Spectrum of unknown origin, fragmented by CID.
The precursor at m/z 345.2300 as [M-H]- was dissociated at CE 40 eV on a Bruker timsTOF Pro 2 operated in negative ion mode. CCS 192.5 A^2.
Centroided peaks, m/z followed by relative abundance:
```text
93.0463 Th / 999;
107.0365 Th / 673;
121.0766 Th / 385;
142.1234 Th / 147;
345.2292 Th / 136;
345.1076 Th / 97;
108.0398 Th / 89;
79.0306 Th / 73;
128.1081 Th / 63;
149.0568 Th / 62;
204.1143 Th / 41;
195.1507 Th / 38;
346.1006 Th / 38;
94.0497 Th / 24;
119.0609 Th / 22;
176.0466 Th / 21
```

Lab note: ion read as [M-H]-, so M = 345.2300 + 1.0073 = 346.2373 Da.
formula_candidates=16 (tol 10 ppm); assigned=C19H30N4O2; error=+1.2 ppm; rdbe=7
Taking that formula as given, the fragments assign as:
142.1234 C8H16NO-, loss of C11H13N3O
128.1081 C7H14NO-, loss of C12H15N3O
121.0766 C7H9N2-, loss of C12H20N2O2
93.0463 C5H5N2-, loss of C14H24N2O2
79.0306 C4H3N2-, loss of C15H26N2O2
Observed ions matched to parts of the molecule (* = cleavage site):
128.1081 *N(*)C(=O)C(CC)CCC
121.0766 *c1cncnc1C(C)C
79.0306 *c1cncnc1*
Compound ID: N-[(3S)-1-(2-ethylpentanoyl)pyrrolidin-3-yl]-4-(propan-2-yl)pyrimidine-5-carboxamide; molecular formula C19H30N4O2; SMILES C1CN(C(=O)C(CC)CCC)CC1NC(=O)c1cncnc1C(C)C
Mirror-image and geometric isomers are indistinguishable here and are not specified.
